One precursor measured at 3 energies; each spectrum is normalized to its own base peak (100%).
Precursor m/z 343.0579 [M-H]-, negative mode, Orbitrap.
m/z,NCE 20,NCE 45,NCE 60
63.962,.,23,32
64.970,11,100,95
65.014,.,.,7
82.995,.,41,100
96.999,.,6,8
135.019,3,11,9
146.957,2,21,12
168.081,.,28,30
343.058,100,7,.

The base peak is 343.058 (C17H15N2O2S2-) when the collision energy is low and 82.995 (C4H3S-) when it is high.
Formula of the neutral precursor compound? C17H16N2O2S2. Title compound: N-{[2-(3-METHYLPHENYL)PYRIDIN-3-YL]METHYL}THIOPHENE-2-SULFONAMIDE. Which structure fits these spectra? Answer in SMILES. c1c(C)cccc1-c1ncccc1CNS(=O)(=O)c1cccs1.
